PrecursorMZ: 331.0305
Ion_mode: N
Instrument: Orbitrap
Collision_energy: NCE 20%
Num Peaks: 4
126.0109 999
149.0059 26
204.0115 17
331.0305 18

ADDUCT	[M-H]-
FORMULA	C16H13ClN2O2S
PRECURSOR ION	C16H12ClN2O2S-
SMILES	c1(-c2ccco2)csc(CNC(=O)Nc2ccccc2Cl)c1
